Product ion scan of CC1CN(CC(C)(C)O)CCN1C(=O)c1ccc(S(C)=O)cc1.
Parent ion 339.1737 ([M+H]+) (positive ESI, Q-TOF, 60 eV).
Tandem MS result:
abundant (over 30%) | 187.099 [C12H13NO+]; 151.993 [C7H4O2S+]; 123.998 [C6H4OS+]; 121.029; 104.026 [C7H4O+]; 98.097 [C6H12N+]; 92.026 [C6H4O+]
less abundant (5 to 30%) | 235.067 [C12H13NO2S+]; 201.114 [C13H15NO+]; 195.035 [C9H9NO2S+]; 186.091 [C12H12NO+]; 153.989; 147.068 [C9H9NO+]; 120.021; 111.092 [C6H11N2+]; 111.026 [C6H7S+]; 96.003 [C5H4S+]; 93.034 [C6H5O+]; 76.031 [C6H4+]
low abundance (up to 5%) | 69.987
CCS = 190.1
